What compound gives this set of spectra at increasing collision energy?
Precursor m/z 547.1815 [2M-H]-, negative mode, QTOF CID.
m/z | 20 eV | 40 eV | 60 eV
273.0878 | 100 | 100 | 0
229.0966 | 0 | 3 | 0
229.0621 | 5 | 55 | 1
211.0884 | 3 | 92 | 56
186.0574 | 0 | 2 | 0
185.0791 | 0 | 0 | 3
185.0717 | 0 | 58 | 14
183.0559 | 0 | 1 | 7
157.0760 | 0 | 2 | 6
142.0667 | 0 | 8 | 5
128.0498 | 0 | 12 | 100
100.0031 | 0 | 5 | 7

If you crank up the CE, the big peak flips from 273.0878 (C14H13N2O4-) to 128.0498 (C9H6N-).
1. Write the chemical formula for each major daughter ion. 273.0878 C14H13N2O4-, 229.0621 C12H9N2O3-, 211.0884 C13H11N2O-, 185.0717 C11H9N2O-, 128.0498 C9H6N-
2. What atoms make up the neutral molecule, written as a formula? C14H14N2O4
3. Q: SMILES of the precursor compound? c1ccc2cccnc2c1C(=O)NC(C(=O)O)C(C)O
